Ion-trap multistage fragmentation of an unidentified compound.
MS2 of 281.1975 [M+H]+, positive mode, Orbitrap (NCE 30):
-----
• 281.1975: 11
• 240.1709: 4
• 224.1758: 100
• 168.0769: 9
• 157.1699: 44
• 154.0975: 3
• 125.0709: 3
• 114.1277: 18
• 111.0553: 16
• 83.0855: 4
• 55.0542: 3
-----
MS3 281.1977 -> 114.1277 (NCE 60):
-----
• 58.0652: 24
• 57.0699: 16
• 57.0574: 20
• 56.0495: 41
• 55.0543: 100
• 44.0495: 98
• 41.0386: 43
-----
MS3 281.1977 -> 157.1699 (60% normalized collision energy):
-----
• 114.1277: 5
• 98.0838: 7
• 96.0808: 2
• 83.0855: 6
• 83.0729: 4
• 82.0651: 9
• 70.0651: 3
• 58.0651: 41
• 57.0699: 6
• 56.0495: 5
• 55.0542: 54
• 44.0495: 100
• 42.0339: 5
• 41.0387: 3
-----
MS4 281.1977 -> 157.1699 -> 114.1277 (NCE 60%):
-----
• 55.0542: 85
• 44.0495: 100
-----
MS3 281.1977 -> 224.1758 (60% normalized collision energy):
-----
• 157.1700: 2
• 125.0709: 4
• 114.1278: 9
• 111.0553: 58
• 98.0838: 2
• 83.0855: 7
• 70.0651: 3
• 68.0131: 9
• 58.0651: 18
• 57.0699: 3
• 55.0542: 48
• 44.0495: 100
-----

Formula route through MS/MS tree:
C14H25N4O2+ -(C7H9N3O2)-> C7H16N+
C14H25N4O2+ -(C5H4N2O2)-> C9H21N2+ -(C2H5N)-> C7H16N+
C14H25N4O2+ -(C2H3NO)-> C12H22N3O+
Identify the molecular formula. C14H24N4O2
What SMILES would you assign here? Cc1nonc1CC(=O)N1CCN(C)CC1CC(C)C
